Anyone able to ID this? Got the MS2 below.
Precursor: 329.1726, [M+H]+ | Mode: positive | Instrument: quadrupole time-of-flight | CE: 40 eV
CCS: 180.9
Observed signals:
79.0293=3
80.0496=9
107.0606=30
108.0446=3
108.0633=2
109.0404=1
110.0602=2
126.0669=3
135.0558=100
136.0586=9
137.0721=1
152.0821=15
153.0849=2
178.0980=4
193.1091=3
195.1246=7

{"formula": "C16H20N6O2", "groups": "amide; methoxy; aniline nitrogen; piperazine; pyrimidine", "smiles": "O=C(c1cncnc1CC)N1CCN(c2nccc(OC)n2)CC1"}
